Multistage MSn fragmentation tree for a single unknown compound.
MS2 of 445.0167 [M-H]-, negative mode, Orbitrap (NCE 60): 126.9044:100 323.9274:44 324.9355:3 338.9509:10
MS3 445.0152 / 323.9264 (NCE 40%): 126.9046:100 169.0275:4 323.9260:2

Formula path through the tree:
C18H14IN4O2-, minus C8H11N gives C10H3IN3O2-
formula	C18H15IN4O2
smiles	COc1cc2c(cc1I)ncc1[nH]c(=O)n(C(C)c3ccccn3)c12
